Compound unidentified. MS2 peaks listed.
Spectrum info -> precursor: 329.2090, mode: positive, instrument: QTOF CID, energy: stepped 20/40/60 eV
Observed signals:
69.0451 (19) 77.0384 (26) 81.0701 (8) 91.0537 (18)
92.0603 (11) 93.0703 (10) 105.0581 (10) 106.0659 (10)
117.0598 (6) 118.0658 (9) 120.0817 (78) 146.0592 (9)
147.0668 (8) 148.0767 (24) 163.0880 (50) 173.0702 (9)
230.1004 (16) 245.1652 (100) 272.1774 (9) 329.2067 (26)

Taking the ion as [M+H]+, the neutral mass is 329.2090 - 1.0073 = 328.2017 Da.
Against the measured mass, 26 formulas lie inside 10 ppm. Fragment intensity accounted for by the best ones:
C17H24N6O +1.7 ppm, 88%
C14H25FN6O2 -1.8 ppm, 64%
C15H29N4O2P -3.3 ppm, 59%
C17H29FN2OS +9.9 ppm, 58%
Since C17H24N6O explains more fragment intensity than any rival, it was chosen (+1.7 ppm, RDBE 9).
Key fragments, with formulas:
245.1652 C15H21N2O+, loss of C2H4N4
163.0880 C9H11N2O+, loss of C8H14N4
148.0767 C9H10NO+, loss of C8H15N5
120.0817 C8H10N+, loss of C9H15N5O
106.0659 C7H8N+, loss of C10H17N5O
105.0581 C7H7N+, loss of C10H18N5O
93.0703 C7H9+, loss of C10H16N6O
91.0537 C7H7+, loss of C10H18N6O
77.0384 C6H5+, loss of C11H20N6O; phenyl
The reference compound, Cc1cc(C(=O)NC2CCCCC2)ccc1NCc1nnnn1C, has the formula C17H24N6O.
